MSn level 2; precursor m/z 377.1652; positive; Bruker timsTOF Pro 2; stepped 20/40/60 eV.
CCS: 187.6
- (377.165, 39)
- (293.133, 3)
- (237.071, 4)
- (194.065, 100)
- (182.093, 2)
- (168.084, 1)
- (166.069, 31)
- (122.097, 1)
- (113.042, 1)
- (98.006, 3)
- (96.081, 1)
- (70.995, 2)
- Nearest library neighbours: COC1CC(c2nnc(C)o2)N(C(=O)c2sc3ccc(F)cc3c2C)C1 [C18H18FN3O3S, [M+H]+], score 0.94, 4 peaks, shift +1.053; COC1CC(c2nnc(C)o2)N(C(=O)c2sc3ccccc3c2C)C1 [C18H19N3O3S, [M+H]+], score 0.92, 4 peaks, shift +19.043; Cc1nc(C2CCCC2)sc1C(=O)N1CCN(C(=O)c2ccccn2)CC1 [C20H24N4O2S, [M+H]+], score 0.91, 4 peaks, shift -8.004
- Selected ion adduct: [M+H]+
- Computed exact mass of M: 376.1569
- What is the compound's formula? C18H24N4O3S
- Which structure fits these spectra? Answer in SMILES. COC1CC(c2nnc(C)o2)N(C(=O)c2sc(C3CCCC3)nc2C)C1
